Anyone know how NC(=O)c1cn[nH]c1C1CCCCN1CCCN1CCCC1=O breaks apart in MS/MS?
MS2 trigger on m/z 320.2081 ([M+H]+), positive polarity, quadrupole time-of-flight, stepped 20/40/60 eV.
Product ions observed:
Peak m/z, I
69.033, 3
70.065, 10
98.060, 65
126.092, 100
320.209, 84
CCS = 172.4
